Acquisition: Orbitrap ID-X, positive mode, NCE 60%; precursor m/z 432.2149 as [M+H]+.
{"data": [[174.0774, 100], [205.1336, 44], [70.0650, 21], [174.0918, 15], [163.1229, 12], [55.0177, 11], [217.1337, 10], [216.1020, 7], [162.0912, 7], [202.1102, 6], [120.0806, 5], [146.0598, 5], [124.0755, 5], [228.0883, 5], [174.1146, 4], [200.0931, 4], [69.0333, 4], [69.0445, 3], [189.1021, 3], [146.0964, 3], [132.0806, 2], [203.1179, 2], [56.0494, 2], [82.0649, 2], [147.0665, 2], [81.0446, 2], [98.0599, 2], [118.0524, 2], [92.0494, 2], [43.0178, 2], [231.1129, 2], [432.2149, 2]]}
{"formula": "C23H25N7O2", "groups": "amide; ketone; aniline nitrogen; benzene ring; piperazine; pyrazole; pyrimidine", "smiles": "CC(=O)c1ccc(N2CCN(C(=O)C3CN(c4cc(-n5cccn5)ncn4)C3)CC2)cc1"}
